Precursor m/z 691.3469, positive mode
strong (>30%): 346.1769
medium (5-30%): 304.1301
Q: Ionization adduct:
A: [2M+H]+
Q: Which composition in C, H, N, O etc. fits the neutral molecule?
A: C18H23N3O4
Q: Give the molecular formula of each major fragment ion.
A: 346.1769 C18H24N3O4+; 304.1301 C15H18N3O4+
Q: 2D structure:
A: c1cc(OC(C)C)c(OC)cc1-c1nnc2n1CC(C(=O)OC)CC2
Q: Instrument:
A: Bruker timsTOF Pro 2
Q: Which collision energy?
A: stepped 20/40/60 eV
Q: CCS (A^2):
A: 271.7
